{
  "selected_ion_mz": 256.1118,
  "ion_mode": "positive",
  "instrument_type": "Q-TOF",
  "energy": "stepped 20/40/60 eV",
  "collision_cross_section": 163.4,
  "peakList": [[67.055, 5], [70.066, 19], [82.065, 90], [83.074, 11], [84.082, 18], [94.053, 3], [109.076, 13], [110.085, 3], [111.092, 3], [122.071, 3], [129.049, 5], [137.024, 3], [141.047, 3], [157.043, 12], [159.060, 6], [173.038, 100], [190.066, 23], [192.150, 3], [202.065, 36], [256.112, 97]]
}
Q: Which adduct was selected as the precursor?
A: [M+H-H2O]+
Q: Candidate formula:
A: C11H19N3O3S
Q: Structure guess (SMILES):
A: CC(C)c1nc(S(=O)(=O)NCC(O)C2CC2)c[nH]1
